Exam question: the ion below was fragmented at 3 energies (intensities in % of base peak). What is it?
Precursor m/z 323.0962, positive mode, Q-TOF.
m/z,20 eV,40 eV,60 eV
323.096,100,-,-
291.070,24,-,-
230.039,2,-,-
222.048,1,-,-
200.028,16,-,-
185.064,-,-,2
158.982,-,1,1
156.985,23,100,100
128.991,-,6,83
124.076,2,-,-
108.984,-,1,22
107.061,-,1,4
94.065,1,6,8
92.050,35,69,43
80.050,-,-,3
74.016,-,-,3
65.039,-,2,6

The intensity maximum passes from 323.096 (C16H17ClFN2O2+) at low energy to 156.985 (C7H3ClFO+) at high energy.
Precursor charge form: [M+H]+
Main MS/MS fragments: 291.070 C15H13ClFN2O+, 200.028 C9H8ClFNO+, 156.985 C7H3ClFO+, 128.991 C6H3ClF+, 108.984 C6H2Cl+, 92.050 C6H6N+
Candidate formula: C16H16ClFN2O2
Proposed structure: COCCN(Cc1cccnc1)C(=O)c1ccc(Cl)cc1F
